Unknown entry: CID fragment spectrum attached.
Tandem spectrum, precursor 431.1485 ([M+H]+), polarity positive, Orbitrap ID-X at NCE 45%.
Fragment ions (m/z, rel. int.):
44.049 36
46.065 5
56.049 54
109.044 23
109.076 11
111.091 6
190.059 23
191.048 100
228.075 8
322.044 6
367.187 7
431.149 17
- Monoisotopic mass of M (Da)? 430.1399
- Which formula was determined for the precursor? C17H22F3N6O2S+
- Which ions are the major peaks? 228.075 C10H9F3N3+; 190.059 C7H7F3N3+; 109.076 C6H9N2+; 44.049 C2H6N+
- Suggest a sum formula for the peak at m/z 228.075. C10H9F3N3+
- Single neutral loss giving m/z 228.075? C7H13N3O2S
- Which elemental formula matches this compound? C17H21F3N6O2S
- Calculate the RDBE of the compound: 9
- Substructures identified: aniline nitrogen; sulfonamide; pyrrolidine; imidazole; pyrimidine; trifluoromethyl
- SMILES: FC(F)(F)c1ccnc(N2CC3CN(S(=O)(=O)c4cn(CC)c(C)n4)CC3C2)n1
